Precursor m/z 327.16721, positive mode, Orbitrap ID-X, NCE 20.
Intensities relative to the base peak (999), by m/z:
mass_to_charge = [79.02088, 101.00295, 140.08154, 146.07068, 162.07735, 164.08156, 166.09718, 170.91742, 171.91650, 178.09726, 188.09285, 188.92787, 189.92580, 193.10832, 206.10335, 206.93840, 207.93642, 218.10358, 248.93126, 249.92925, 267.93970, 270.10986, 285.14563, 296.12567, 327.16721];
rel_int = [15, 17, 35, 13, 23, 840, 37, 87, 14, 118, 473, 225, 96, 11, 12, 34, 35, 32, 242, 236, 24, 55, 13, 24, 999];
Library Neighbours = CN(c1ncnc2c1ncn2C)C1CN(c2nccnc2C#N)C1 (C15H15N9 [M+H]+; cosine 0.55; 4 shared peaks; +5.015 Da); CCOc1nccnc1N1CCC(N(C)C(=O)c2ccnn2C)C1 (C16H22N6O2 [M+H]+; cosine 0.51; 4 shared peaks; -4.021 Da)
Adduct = [M+H]+
Candidate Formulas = C15H18N8O (-1.3 ppm), C17H21F3N2O (-2.0 ppm), C12H27FN4OS2 (-3.4 ppm), C19H25ClF2 (-4.1 ppm), C17H27ClN2S (+4.9 ppm); 19 CHNOPSFCl formulas within 5 ppm
Formula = C15H18N8O
Smiles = N1(c2ccc3nnc(C)n3n2)CC(N(C)c2nccn(C)c2=O)C1
